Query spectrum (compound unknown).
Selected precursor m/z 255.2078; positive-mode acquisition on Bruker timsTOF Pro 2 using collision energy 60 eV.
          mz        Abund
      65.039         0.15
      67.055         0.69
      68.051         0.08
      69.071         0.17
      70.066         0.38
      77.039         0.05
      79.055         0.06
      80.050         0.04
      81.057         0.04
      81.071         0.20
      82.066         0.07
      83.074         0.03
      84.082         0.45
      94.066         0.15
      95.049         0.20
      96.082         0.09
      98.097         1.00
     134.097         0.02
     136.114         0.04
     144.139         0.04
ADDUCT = [M+H]+
PRECURSOR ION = C14H27N2O2+
FRAGMENTS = 98.097 C6H12N+; 84.082 C5H10N+; 67.055 C5H7+
DIAGNOSTIC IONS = 84.082 = tetrahydropyridinium (piperidine type)
FORMULA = C14H26N2O2
RDBE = 3
SMILES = CCOCC1CCCN(C(=O)C2CCCC2N)C1
